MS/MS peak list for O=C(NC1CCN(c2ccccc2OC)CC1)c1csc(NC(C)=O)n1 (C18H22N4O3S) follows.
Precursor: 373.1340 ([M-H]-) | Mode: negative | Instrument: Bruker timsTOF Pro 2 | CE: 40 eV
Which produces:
- '70.984' '0.05'
- '81.976' '0.08' <C3NS->
- '83.025' '0.28'
- '99.002' '0.20' <C3H3N2S->
- '107.025' '0.48'
- '114.001' '0.04' <C4H4NOS->
- '141.013' '1.00' <C5H5N2OS->
- '142.008' '0.24' <C4H4N3OS->
- '156.023' '0.10' <C5H6N3OS->
- '183.011' '0.07'
- '184.019' '0.19' <C6H6N3O2S->
- '197.027' '0.05'
- '210.034' '0.49' <C8H8N3O2S->
- '223.042' '0.06'
- '250.065' '0.15' <C11H12N3O2S->
- '265.077' '0.10' <C11H13N4O2S->
- '316.100' '0.09'
- '331.124' '0.52' <C16H19N4O2S->
- '358.109' '0.08' <C17H18N4O3S->
- '373.134' '0.54' <C18H21N4O3S->
